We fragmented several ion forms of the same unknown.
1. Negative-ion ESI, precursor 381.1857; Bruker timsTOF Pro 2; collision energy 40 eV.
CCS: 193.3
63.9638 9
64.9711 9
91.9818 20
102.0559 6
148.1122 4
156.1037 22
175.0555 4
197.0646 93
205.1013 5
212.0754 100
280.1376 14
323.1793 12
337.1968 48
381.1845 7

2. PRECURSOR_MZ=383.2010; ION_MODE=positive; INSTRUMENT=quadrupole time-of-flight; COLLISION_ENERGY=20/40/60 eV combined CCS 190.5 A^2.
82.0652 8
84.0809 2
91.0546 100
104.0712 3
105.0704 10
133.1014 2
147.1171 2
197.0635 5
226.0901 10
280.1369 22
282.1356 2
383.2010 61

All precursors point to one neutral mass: 382.1930 from 381.1857 as [M-H]-; 382.1937 from 383.2010 as [M+H]+.
{"formula": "C19H30N2O4S", "fragments": "from the [M+H]+ precursor, 280.1369 C15H22NO2S+; 226.0901 C11H16NO2S+; 197.0635 C10H13O2S+; 82.0652 C5H8N+", "smiles": "CCN(CC(=O)O)C1CCN(S(=O)(=O)c2ccccc2C(C)(C)C)CC1"}
